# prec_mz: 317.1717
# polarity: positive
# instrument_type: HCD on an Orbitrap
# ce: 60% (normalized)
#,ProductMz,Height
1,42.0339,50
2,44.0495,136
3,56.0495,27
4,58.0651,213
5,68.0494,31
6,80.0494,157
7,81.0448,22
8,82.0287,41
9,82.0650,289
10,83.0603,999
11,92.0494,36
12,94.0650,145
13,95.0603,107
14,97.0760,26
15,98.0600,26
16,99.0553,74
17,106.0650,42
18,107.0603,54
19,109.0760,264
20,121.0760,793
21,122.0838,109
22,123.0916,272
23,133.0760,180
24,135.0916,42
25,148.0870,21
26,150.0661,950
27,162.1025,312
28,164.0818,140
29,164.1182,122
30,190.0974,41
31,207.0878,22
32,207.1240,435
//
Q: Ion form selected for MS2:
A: [M+H]+
Q: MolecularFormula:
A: C15H20N6O2
Q: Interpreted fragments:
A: 150.0661 C7H8N3O+; 121.0760 C7H9N2+; 83.0603 C4H7N2+
Q: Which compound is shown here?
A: 3-cyclopropyl-N-[(3S,4R)-1-methyl-4-(1-methyl-1H-imidazol-5-yl)pyrrolidin-3-yl]-1,2,4-oxadiazole-5-carboxamide
Q: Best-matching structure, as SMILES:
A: CN1CC(NC(=O)c2nc(C3CC3)no2)C(c2cncn2C)C1
